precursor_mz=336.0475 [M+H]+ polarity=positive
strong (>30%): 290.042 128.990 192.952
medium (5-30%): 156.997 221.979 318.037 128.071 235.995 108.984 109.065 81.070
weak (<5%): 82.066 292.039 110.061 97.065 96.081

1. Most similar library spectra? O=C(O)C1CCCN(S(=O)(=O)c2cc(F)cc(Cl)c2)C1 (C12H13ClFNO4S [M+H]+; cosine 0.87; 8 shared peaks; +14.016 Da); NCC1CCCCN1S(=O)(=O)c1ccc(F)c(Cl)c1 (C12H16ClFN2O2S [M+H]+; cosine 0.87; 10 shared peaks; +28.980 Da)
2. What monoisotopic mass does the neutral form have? 335.0394
3. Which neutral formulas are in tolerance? C13H15ClFNO4S (+2.4 ppm), C12H15FNO5PS (+2.9 ppm), C11H6FN7O5 (-3.6 ppm), C22H6FNO2 (+5.9 ppm); 95 CHNOPSFCl formulas within 10 ppm
4. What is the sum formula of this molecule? C13H15ClFNO4S
5. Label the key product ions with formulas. 318.037 C13H14ClFNO3S+, 290.042 C12H14ClFNO2S+, 221.979 C7H6ClFNO2S+, 192.952 C6H3ClFO2S+, 128.990 C6H3ClF+
6. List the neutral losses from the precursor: H2O (water) to 318.037; CH2O2 (formic acid (or H2O + CO)) to 290.042
7. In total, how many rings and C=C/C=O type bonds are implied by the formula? 6
8. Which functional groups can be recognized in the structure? carboxylic acid; sulfonamide; benzene ring; piperidine; aryl fluoride; aryl chloride
9. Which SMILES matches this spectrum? CC1CCC(C(=O)O)CN1S(=O)(=O)c1cccc(Cl)c1F
10. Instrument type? Bruker timsTOF Pro 2
11. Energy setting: 20/40/60 eV combined
12. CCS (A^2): 163.4
